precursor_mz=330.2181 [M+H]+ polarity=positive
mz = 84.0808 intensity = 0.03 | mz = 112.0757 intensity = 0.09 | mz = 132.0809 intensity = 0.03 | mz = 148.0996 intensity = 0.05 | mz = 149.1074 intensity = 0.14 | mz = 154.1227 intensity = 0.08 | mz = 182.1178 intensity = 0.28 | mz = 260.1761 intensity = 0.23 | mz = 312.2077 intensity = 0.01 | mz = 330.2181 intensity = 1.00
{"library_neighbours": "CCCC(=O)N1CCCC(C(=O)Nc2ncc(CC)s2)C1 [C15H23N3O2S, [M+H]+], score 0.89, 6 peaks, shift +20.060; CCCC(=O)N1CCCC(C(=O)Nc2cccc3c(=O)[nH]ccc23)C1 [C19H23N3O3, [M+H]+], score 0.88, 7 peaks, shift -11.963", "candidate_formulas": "C19H27N3O2 (+1.5 ppm), C16H31ClF3N (+3.4 ppm), C17H32NO3P (-3.5 ppm); 12 CHNOPSFCl formulas within 5 ppm", "formula": "C19H27N3O2", "fragments": "260.1761 C15H22N3O+, 182.1178 C10H16NO2+, 154.1227 C9H16NO+, 149.1074 C9H13N2+, 112.0757 C6H10NO+", "smiles": "CCCC(=O)N1CCCC(C(=O)N2CCCC2c2ccncc2)C1", "instrument": "Orbitrap ID-X", "collision_energy": "NCE 20"}
